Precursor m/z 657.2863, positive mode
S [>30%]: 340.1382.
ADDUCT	[2M+Na]+
FORMULA	C15H19N5O3
FRAGMENTS	340.1382 C15H19N5NaO3+
RDBE	9
INSTRUMENT	Bruker timsTOF Pro 2
COLLISION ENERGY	40 eV
CCS	247.6
